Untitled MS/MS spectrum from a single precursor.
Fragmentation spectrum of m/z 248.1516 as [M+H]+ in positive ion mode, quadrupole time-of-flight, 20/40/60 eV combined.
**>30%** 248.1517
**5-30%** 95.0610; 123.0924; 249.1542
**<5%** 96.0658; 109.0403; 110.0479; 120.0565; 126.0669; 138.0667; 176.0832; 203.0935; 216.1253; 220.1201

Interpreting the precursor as [M+H]+ gives M = 248.1516 - 1.0073, i.e. 247.1443 Da.
Note: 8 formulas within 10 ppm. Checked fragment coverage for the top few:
C9H18FN5O2 -0.5 ppm, 57%
C10H22N3O2P -2.6 ppm, 57%
C12H17N5O +4.1 ppm, 85%
Final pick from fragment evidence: C12H17N5O, at +4.1 ppm, RDBE 7.
Formulas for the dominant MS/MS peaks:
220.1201 C10H14N5O+, loss of ethylene (C2H4)
126.0669 C5H8N3O+, loss of C7H10N2
123.0924 C7H11N2+, loss of C5H7N3O
109.0403 C5H5N2O+, loss of C7H13N3
95.0610 C5H7N2+, loss of C7H11N3O
Substructure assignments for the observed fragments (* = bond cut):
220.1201 *n1nc(C)c(Nc2nccc(OC)n2)c1C
126.0669 *Nc1nccc(OC)n1
123.0924 *c1c(C)nn(CC)c1C
109.0403 *c1nccc(OC)n1
The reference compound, CCn1nc(C)c(Nc2nccc(OC)n2)c1C, has the formula C12H17N5O.
